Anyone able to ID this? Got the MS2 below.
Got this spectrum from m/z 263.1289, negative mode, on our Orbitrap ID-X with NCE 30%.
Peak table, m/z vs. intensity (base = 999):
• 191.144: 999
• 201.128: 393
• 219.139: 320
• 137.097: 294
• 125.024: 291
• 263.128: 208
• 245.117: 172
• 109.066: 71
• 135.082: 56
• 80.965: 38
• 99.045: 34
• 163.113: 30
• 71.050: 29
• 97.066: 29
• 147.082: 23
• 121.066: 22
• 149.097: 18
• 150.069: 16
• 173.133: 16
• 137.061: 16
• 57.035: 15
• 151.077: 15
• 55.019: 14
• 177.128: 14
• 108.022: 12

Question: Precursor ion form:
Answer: [M-H]-
Question: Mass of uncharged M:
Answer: 264.1362
Question: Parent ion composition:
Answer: C15H19O4-
Question: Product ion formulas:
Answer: 245.117 C15H17O3-; 219.139 C14H19O2-; 201.128 C14H17O-; 191.144 C13H19O-
Question: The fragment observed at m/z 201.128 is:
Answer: C14H17O-
Question: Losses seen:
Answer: H2O (water) to 245.117, CO2 (carbon dioxide) to 219.139
Question: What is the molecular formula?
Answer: C15H20O4
Question: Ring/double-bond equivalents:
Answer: 6
Question: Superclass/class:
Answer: Lipids and lipid-like molecules > Prenol lipids > Terpene lactones
Question: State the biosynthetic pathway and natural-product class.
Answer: Terpenoids / Sesquiterpenoids / Germacrane sesquiterpenoids
Question: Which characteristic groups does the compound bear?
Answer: lactone; ketone; alcohol
Question: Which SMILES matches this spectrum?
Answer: C1CC=C(C)CC2(O)OC(=O)C(C)=C2CC(=O)C1C
Question: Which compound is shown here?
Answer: (9E)-11a-hydroxy-3,6,10-trimethyl-6,7,8,11-tetrahydro-4H-cyclodeca[b]furan-2,5-dione
Question: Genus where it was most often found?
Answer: Curcuma
